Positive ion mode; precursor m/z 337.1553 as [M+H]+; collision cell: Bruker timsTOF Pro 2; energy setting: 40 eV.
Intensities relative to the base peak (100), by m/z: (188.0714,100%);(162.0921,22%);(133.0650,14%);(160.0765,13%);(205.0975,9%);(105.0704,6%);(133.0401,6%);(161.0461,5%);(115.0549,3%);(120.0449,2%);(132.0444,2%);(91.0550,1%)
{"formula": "C20H20N2O3", "smiles": "c1(N2CCCC2=O)ccc(C(=O)NC2c3ccccc3CC2O)cc1", "name": "N-[(1S,2R)-2-hydroxy-2,3-dihydro-1H-inden-1-yl]-4-(2-oxopyrrolidin-1-yl)benzamide"}
